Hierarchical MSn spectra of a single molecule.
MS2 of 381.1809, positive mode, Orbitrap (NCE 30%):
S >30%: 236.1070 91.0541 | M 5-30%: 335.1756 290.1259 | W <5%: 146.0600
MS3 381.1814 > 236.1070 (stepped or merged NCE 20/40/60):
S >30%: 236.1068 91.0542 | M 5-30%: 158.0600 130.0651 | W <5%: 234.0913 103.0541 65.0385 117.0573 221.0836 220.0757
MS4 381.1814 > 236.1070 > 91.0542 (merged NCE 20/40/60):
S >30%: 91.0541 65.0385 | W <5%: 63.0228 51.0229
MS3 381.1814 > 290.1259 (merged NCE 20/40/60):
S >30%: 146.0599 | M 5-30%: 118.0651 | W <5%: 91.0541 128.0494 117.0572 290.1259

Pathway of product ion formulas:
C22H25N2O4+ -(C6H11NO3)-> C16H14NO+ -(C9H7NO)-> C7H7+
C22H25N2O4+ -(C7H7)-> C15H18N2O4+
- Precursor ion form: [M+H]+
- Best-fit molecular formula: C22H24N2O4
- Top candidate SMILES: O=C(O)C(NC(=O)Cn1ccc2ccc(OCc3ccccc3)cc21)C(C)C
